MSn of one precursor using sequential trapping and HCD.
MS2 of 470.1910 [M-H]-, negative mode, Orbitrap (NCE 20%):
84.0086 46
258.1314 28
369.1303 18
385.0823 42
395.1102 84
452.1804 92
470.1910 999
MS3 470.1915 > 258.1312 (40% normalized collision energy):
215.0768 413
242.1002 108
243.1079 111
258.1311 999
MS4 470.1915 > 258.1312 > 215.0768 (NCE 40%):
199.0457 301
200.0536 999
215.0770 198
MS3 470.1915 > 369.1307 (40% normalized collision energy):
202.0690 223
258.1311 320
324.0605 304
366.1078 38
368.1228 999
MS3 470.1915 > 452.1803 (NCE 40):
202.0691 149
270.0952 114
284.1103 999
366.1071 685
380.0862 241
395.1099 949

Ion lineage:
C27H33ClNO2S- -(C11H13ClO2)-> C16H20NS- -(C3H7)-> C13H13NS-
C27H33ClNO2S- -(H2O)-> C27H31ClNOS-
Question: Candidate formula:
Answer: C27H34ClNO2S
Question: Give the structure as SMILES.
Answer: CC(C)c1ccc2c(c1)c(SC(C)(C)C)c(CC(C)(C)C(=O)O)n2Cc1ccc(Cl)cc1
